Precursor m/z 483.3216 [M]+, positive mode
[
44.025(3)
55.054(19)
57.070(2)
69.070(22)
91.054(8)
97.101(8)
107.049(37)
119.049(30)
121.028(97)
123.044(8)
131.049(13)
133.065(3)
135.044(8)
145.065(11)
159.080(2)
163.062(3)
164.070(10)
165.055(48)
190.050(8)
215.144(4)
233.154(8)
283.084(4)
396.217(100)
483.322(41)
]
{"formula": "C29H43N2O4+", "smiles": "c1cc(C(=O)OCC[N+](C)(CC)CC)ccc1NC(=O)c1ccccc1OCCCCCCCC", "name": "Otilonium", "instrument": "Orbitrap ID-X", "collision_energy": "stepped or merged NCE 20/30/60"}
